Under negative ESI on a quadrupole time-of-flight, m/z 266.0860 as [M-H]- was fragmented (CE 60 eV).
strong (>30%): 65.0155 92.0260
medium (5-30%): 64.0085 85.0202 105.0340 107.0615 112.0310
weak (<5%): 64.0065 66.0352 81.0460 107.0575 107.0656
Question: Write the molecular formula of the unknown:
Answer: C11H11F2N5O
Question: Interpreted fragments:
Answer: 112.0310 C4H3FN3-, 107.0615 C6H7N2-, 92.0260 C4H2N3-
Question: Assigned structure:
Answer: O=C(Nc1cnn(C(F)F)c1)c1cc(C2CC2)[nH]n1
